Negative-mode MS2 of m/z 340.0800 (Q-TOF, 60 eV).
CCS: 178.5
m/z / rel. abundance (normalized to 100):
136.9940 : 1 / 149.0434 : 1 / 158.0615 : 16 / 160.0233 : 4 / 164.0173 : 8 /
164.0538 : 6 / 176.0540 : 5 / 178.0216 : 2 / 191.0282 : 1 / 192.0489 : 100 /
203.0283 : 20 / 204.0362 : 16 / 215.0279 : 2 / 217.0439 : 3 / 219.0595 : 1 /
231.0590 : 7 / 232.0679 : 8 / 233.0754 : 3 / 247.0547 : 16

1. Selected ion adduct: [M-H]-
2. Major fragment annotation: 232.0679 C12H12N2OS-, 231.0590 C12H11N2OS-, 204.0362 C10H8N2OS-, 203.0283 C10H7N2OS-
3. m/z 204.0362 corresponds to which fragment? C10H8N2OS-
4. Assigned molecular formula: C14H19N3O3S2
5. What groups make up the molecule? sulfonamide; thiophene; pyrimidine
6. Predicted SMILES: CN(C)S(=O)(=O)Cc1nc2sc3c(c2c(=O)[nH]1)CCCCC3
7. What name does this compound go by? N,N-dimethyl-1-{3-oxo-8-thia-4,6-diazatricyclo[7.5.0.0,2,7]tetradeca-1(9),2(7),5-trien-5-yl}methanesulfonamide
